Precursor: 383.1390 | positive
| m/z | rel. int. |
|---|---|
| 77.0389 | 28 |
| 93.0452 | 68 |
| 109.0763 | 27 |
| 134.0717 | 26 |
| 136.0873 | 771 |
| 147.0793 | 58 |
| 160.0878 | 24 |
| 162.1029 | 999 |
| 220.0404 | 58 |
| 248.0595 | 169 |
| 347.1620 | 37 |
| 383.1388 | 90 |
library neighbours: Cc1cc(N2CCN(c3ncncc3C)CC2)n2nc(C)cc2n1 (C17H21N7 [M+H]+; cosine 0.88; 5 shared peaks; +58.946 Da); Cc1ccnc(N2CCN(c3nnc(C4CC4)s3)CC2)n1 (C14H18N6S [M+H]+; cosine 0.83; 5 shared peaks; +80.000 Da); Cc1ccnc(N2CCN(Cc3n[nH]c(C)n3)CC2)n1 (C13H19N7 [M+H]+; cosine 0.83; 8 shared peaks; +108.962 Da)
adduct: [M+H]+
formula: C19H19ClN6O
fragments: 248.0595 C12H11ClN3O+, 162.1029 C9H12N3+, 136.0873 C7H10N3+
groups: benzene ring, piperazine, pyrimidine, aryl chloride
smiles: Cc1ccnc(N2CCN(c3cnn(-c4ccccc4)c(=O)c3Cl)CC2)n1
instrument: Bruker timsTOF Pro 2
collision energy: 40 eV
ccs: 193.3
